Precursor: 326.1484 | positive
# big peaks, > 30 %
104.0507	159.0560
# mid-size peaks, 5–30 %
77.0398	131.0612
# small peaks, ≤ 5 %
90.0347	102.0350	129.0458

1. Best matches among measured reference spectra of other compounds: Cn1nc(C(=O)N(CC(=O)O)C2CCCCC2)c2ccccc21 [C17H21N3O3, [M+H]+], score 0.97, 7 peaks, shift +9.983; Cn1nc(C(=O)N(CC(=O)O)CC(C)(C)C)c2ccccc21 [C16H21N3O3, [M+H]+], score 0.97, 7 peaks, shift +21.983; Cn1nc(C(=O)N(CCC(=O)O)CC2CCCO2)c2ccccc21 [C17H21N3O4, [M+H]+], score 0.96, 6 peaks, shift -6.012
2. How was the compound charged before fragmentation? [M+H]+
3. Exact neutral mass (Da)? 325.1402
4. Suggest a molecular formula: C16H18F3N3O
5. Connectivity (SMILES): c1ccc2c(C(=O)N3CCCCCC3C(F)(F)F)nn(C)c2c1
6. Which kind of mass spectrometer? Bruker timsTOF Pro 2
7. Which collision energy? 60 eV
8. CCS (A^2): 167.2
